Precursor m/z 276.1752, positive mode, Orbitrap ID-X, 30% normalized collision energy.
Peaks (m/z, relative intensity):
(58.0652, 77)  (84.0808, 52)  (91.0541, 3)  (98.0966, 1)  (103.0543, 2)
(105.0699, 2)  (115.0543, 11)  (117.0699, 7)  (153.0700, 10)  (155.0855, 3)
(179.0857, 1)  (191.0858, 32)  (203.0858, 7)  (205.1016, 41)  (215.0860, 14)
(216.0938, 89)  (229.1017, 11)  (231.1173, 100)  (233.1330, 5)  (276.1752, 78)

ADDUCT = [M+H]+
FORMULA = C20H21N
CLASS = Dibenzocycloheptenes
SMILES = c1ccc2c(c1)C(=CCCN(C)C)c1ccccc1C=C2
NAME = cyclobenzaprine
